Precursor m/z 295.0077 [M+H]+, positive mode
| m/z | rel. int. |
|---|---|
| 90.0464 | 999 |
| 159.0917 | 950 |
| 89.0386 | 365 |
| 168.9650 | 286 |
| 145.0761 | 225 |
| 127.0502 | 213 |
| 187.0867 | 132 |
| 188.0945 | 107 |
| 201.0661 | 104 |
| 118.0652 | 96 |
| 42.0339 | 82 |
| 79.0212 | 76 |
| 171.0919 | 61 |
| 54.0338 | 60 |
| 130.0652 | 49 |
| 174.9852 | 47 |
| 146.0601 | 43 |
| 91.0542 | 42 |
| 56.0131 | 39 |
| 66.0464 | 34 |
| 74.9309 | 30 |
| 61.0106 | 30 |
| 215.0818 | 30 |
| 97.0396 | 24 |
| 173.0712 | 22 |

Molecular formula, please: C12H11BrN2O2. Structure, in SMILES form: c1cc(Oc2nccn(C)c2=O)cc(C)c1Br. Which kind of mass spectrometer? Orbitrap ID-X. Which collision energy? NCE 60%.
